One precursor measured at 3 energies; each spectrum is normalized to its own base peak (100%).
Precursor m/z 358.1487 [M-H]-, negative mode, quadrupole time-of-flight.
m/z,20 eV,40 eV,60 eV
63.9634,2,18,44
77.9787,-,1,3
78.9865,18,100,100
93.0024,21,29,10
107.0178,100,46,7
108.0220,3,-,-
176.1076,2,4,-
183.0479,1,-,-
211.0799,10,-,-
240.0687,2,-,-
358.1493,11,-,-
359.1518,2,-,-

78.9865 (CH3O2S-) becomes the base peak at high energy, while 107.0178 (C3H7O2S-) holds that role at low energy.
formula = C20H25NO3S
smiles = CC(NC(=O)C(C)S(=O)(=O)CCCc1ccccc1)c1ccccc1
